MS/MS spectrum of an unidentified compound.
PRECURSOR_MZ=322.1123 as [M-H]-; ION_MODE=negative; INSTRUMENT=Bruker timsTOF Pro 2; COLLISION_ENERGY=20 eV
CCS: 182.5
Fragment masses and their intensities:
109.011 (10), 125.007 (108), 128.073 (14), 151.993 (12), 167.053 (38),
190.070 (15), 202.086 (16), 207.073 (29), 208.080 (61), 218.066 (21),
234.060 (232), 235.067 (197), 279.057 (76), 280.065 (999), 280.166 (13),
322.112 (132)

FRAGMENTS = 280.065 C13H14NO4S-, 235.067 C12H13NO2S-, 234.060 C12H12NO2S-
NEUTRAL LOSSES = C3H6 (propene) to 280.065
FORMULA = C16H21NO4S
RDBE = 7
SMILES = CC(C)S(=O)c1ccc(C(=O)N2CCCCC2C(=O)O)cc1
